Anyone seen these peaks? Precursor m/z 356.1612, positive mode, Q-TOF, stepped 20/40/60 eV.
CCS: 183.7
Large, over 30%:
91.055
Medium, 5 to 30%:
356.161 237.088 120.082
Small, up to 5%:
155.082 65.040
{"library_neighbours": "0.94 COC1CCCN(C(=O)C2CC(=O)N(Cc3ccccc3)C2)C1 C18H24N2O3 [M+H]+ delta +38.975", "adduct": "[M+H]+", "neutral_mass": "355.1532", "candidate_formulas": "C19H21N3O4 (+2.0 ppm), C8H22F4N7O2P (+8.6 ppm), C16H22F5NO2 (-8.9 ppm); 57 CHNOPSFCl formulas within 10 ppm", "formula": "C19H21N3O4", "groups": "amide, lactam, alcohol, benzene ring", "smiles": "o1nc(C2CN(C(=O)C3CC(=O)N(Cc4ccccc4)C3)C2)cc1CO"}
